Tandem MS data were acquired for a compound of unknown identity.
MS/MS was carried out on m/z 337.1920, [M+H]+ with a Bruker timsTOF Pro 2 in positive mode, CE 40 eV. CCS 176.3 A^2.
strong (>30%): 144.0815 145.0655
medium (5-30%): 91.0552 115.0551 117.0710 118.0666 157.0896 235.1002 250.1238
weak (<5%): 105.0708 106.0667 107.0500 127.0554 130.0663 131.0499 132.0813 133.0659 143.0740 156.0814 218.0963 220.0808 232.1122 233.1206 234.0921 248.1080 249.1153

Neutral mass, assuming [M+H]+: 337.1920 - 1.0073 = 336.1847 Da.
31 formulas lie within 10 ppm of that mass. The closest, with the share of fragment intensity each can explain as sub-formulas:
C18H25FN2O3 -0.6 ppm, 83%
C21H24N2O2 +2.8 ppm, 100%
C14H21FN8O +7.4 ppm, 100%
Equal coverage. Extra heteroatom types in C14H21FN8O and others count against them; C21H24N2O2 stands (+2.8 ppm, RDBE 11).
Given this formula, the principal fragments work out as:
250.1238 C17H16NO+, loss of morpholine (C4H9NO)
157.0896 C11H11N+, loss of C10H14NO2
145.0655 C10H9O+, loss of C11H16N2O
144.0815 C10H10N+, loss of C11H15NO2
118.0666 C8H8N+, loss of C13H17NO2
117.0710 C9H9+, loss of C12H16N2O2
115.0551 C9H7+, loss of C12H18N2O2
Fragments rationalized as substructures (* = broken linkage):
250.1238 *Cc1ccccc1NCC1=Cc2ccccc2OC1
145.0655 *CC1=Cc2ccccc2OC1
118.0666 *CNc1ccccc1C*
Solution: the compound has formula C21H24N2O2 and SMILES N(CC1=Cc2ccccc2OC1)c1ccccc1CN1CCOCC1.
